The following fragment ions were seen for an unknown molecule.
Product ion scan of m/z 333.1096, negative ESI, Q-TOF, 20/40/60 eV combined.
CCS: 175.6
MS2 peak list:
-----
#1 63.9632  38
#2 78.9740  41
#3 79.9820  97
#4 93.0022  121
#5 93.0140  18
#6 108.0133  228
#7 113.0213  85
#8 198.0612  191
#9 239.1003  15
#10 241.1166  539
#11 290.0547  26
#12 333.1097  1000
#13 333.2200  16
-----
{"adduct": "[M-H]-", "formula": "C14H20F2N2O3S", "groups": "amide, sulfonamide, benzene ring, aryl fluoride", "smiles": "CCS(=O)(=O)NCC(=O)NC(c1ccc(F)c(F)c1)C(C)C"}
